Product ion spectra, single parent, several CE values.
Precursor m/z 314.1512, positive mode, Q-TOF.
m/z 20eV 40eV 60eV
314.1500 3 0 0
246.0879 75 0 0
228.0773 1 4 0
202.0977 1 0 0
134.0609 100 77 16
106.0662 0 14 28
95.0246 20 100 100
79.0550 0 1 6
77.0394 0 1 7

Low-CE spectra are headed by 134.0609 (C8H8NO+); high-CE spectra are headed by 95.0246 (C4H3N2O+).
How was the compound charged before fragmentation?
[M+H]+
Formula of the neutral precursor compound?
C17H19N3O3
Which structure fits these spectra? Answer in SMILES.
Cc1cc(NC(=O)c2ccnn2C2CCCC2)ccc1C(=O)O
